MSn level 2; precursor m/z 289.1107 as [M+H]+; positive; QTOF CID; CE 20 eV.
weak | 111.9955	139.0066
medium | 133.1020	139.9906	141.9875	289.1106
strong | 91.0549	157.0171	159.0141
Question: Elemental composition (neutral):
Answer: C16H17ClN2O
Question: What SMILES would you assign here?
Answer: CC(CCc1ccccc1)NC(=O)c1cc(Cl)ccn1
Question: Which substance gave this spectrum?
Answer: 4-chloro-N-(4-phenylbutan-2-yl)pyridine-2-carboxamide
